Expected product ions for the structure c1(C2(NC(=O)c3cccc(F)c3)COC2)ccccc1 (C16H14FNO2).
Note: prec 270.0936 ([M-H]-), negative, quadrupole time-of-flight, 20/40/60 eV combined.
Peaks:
strong (>30%): 240.0828 137.0405 95.0302
medium (5-30%): 225.0596 75.0242 109.0454
